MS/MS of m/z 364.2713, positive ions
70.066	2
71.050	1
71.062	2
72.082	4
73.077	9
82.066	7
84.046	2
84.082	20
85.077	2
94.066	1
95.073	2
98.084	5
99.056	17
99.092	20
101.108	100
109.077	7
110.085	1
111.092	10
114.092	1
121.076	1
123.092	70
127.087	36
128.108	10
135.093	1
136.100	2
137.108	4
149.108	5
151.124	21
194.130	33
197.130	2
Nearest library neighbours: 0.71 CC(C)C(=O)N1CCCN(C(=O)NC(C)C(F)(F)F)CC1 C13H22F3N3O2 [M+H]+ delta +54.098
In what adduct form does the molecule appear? [M+H]+
Neutral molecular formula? C19H33N5O2
Determine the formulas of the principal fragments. 127.087 C6H11N2O+; 123.092 C7H11N2+; 101.108 C5H13N2+
SMILES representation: C(=O)(C(C)C)N1CCCN(C(=O)NCCCc2c(C)nn(C)c2C)CC1
Instrument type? Bruker timsTOF Pro 2
Collision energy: 60 eV
CCS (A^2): 178.5
